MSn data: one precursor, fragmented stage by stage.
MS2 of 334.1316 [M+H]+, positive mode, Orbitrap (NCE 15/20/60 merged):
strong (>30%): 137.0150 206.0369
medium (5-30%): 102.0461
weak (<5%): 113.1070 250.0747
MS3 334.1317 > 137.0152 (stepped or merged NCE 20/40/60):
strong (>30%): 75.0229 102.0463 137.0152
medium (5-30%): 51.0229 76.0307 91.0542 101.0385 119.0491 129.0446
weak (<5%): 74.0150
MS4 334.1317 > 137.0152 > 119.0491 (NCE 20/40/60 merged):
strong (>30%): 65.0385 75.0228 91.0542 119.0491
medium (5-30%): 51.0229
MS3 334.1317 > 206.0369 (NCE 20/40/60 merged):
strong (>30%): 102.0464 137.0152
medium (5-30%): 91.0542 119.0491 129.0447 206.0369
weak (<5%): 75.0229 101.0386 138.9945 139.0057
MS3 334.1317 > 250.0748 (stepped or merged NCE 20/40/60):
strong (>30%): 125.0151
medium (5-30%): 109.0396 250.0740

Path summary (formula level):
C17H21ClN3O2+ -(C6H12N2O)-> C11H9ClNO+
C17H21ClN3O2+ -(C5H8O)-> C12H13ClN3O+
So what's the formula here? C17H20ClN3O2
Proposed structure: n1c(CN2CC(=O)N(C)C(C)C2)oc(-c2ccc(Cl)cc2)c1C
